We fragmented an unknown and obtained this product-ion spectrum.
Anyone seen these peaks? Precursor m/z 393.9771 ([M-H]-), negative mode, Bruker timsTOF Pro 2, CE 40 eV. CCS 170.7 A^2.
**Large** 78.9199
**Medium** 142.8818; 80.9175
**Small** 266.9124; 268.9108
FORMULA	C13H15BrFNO5S
GROUPS	carboxylic acid, methoxy, sulfonamide, benzene ring, pyrrolidine, aryl fluoride, aryl bromide
SMILES	COc1ccc(Br)c(S(=O)(=O)N2C(C)CCC2C(=O)O)c1F
